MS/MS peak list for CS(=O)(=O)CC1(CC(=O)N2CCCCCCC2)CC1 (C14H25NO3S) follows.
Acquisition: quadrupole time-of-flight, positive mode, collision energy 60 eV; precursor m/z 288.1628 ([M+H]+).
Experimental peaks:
peak_list <- data.frame(productMz = c(80.051, 82.067, 83.050, 83.074, 84.082, 95.086, 96.082, 98.061, 98.098, 112.113, 114.129, 140.108),
  i = c(16, 29, 16, 17, 34, 24, 12, 21, 16, 100, 53, 15),
  annotation = c("C5H6N+", "C5H8N+", "C5H7O+", "C5H9N+", "C5H10N+", "C7H11+", "C6H10N+", "C5H8NO+", "C6H12N+", "C7H14N+", "C7H16N+", "C8H14NO+"))
CCS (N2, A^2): 164.4
